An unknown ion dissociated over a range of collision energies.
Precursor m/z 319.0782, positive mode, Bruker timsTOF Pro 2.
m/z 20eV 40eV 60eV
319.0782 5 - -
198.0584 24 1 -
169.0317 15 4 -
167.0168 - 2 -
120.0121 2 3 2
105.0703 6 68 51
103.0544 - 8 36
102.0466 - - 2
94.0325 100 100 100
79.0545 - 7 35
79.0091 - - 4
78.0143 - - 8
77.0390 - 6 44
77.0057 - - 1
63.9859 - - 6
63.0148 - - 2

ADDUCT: [M+H]+
FRAGMENTS: 198.0584 C9H12NO2S+; 169.0317 C8H9O2S+; 105.0703 C8H9+; 103.0544 C8H7+; 94.0325 C2H8NOS+; 79.0545 C6H7+; 77.0390 C6H5+
FORMULA: C12H18N2O4S2
NAME: N-[dimethyl(oxo)-lambda6-sulfanylidene]-2-(2-ethylbenzenesulfonamido)acetamide
SMILES: CCc1ccccc1S(=O)(=O)NCC(=O)N=S(C)(C)=O
